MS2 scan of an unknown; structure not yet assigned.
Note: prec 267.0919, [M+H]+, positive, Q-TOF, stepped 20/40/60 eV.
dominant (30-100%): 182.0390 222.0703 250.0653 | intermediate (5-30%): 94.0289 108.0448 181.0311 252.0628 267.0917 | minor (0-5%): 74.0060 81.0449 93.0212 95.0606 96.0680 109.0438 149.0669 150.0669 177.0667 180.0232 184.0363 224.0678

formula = C11H14N4O2S
smiles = O=C(N)C(CC)Sc1nnc(-c2ccco2)n1C
name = 2-{[5-(furan-2-yl)-4-methyl-4H-1,2,4-triazol-3-yl]sulfanyl}butanamide
